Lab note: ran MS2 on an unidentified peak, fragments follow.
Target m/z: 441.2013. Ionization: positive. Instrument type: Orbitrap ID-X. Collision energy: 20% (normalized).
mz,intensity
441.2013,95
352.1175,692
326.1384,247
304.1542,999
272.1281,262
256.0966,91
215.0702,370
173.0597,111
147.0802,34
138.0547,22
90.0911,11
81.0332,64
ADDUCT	[M+H]+
NEUTRAL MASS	440.1947
FRAGMENTS	352.1175 C20H18NO5+; 304.1542 C17H22NO4+; 215.0702 C13H11O3+
FORMULA	C24H28N2O6
RDBE	12
NAME	1-(2H-1,3-BENZODIOXOL-5-YL)-2-(4-METHOXYPHENYL)-N-(3-METHOXYPROPYL)-6-OXOPIPERIDINE-3-CARBOXAMIDE
SMILES	COCCCNC(=O)C1CCC(=O)N(c2ccc3c(c2)OCO3)C1c1ccc(OC)cc1
